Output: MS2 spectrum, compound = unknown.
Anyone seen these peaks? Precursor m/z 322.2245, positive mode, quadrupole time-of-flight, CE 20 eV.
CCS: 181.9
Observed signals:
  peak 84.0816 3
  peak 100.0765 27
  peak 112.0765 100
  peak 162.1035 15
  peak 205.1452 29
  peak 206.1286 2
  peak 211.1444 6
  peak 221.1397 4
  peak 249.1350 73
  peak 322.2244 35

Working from [M+H]+: M = 322.2245 - 1.0073 = 321.2172 Da.
Formula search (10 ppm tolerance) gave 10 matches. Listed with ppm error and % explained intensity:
C13H28FN5O3 -1.2 ppm, 56%
C16H27N5O2 +2.3 ppm, 100%
C14H32N3O3P -2.8 ppm, 97%
C15H31NO6 +6.5 ppm, 53%
Scoring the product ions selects C16H27N5O2 (mass error +2.3 ppm, RDBE 6).
Can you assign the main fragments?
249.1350 C12H17N4O2+, loss of C4H11N
221.1397 C11H17N4O+, loss of C5H11NO
211.1444 C11H19N2O2+, loss of C5H9N3
205.1452 C11H17N4+, loss of C5H11NO2
162.1035 C9H12N3+, loss of C7H16N2O2
112.0765 C6H10NO+, loss of C10H18N4O
100.0765 C5H10NO+, loss of C11H18N4O
84.0816 C5H10N+, loss of C11H18N4O2; tetrahydropyridinium (piperidine type)
Correct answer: CCn1cc(NC(=O)C2CCN(C(=O)N(C)C(C)C)CC2)cn1 with formula C16H27N5O2
